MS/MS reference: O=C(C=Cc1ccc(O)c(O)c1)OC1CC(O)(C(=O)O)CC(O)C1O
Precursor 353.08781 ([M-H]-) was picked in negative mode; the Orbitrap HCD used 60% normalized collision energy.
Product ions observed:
44.99783 7
59.01350 8
71.01353 4
85.02921 44
87.00849 9
93.03431 16
109.02930 4
111.04496 5
127.03990 10
135.04504 4
173.04536 4
191.05582 100
